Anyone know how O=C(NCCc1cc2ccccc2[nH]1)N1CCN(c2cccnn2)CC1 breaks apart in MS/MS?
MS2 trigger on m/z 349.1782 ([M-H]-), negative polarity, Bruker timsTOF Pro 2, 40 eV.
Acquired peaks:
               peak_mz  RelativeIntensity (%)                    Ion
====================================================================
               94.0409                     38                C4H4N3-
              106.0403                      2                C5H4N3-
              108.0574                      3                C5H6N3-
              120.0552                      3                C6H6N3-
              129.0580                     11                 C9H7N-
              130.0664                    100                 C9H8N-
              163.0994                     29               C8H11N4-
              185.0723                     34              C11H9N2O-
CCS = 189.9
